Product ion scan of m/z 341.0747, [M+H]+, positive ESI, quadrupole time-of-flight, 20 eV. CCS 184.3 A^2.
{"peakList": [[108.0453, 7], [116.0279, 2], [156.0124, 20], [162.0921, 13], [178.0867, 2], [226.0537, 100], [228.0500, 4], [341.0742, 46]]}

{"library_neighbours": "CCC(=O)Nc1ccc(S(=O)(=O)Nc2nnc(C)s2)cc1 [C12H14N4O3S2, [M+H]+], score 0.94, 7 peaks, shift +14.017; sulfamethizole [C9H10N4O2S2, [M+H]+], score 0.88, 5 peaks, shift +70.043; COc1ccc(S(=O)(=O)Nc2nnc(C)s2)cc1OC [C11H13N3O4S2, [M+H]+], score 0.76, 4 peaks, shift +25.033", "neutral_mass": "340.0664", "formula": "C13H16N4O3S2", "fragments": "226.0537 C10H12NO3S+; 162.0921 C10H12NO+; 156.0124 C6H6NO2S+", "smiles": "Cc1nnc(NS(=O)(=O)c2ccc(NC(=O)C(C)C)cc2)s1"}
